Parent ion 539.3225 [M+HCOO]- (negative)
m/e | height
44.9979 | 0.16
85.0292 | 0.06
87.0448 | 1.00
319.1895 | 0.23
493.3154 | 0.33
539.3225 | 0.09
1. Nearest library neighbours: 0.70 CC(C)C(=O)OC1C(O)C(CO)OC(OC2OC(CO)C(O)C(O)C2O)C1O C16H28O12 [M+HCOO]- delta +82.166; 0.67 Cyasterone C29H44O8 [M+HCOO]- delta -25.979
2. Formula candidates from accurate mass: C28H46O7 (-0.1 ppm), C24H42F4N4O2 (-0.2 ppm), C22H47N4O6P (+2.0 ppm); 44 CHNOPSFCl formulas within 5 ppm
3. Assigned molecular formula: C28H46O7
4. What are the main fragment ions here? 493.3154 C28H45O7-, 319.1895 C19H27O4-, 87.0448 C4H7O2-, 85.0292 C4H5O2-
5. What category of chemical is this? Bile acids, alcohols and derivatives
6. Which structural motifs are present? ketone, alcohol, steroid-type tetracycle
7. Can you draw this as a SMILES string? C12(C)CCC3C(=CC(=O)C4CC(O)C(O)CC43C)C1(O)CCC2C(C)(O)C(O)CC(C)(O)C(C)C
8. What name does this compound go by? Panuosterone
9. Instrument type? Orbitrap ID-X
10. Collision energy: merged NCE 20/30/60
